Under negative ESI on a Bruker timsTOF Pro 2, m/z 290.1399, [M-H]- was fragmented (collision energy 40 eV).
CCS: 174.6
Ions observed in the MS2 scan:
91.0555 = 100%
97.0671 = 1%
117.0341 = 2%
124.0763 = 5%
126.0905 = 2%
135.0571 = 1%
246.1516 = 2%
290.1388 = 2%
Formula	C16H21NO4
Smiles	O=C(Cc1ccc(C(=O)O)cc1)NCCC1CCCOC1
